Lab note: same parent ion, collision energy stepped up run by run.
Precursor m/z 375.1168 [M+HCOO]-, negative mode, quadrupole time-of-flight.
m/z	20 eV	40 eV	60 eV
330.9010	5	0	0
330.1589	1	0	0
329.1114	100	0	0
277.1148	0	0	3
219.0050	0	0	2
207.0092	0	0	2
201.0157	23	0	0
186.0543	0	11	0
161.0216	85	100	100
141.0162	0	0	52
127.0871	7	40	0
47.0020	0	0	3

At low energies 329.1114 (C15H16F3N2O3-) dominates the spectrum; 161.0216 (C7H4F3O-) does so at high energies.
1. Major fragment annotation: 329.1114 C15H16F3N2O3-; 186.0543 C9H7F3N-; 161.0216 C7H4F3O-; 141.0162 C7H3F2O-; 127.0871 C6H11N2O-
2. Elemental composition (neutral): C15H17F3N2O3
3. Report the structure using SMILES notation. CC1CN(C(=O)COc2cccc(C(F)(F)F)c2)CC1C(N)=O
